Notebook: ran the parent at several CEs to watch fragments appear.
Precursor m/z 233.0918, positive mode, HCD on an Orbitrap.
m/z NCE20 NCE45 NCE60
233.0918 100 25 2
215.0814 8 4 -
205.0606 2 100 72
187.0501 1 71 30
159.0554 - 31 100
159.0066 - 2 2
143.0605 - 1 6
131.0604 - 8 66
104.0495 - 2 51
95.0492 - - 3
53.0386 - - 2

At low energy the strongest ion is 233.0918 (C12H13N2O3+), but at high energy 159.0554 (C9H7N2O+) outgrows it.
Name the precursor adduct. [M+H]+
Assign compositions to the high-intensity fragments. 205.0606 C10H9N2O3+, 187.0501 C10H7N2O2+, 159.0554 C9H7N2O+, 131.0604 C8H7N2+
Formula: C12H12N2O3
What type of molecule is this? Organoheterocyclic compounds > Diazanaphthalenes > Naphthyridines
Propose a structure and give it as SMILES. CCn1cc(C(=O)O)c(=O)c2ccc(C)nc21
Substance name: nalidixic acid
What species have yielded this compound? Phaseolus vulgaris
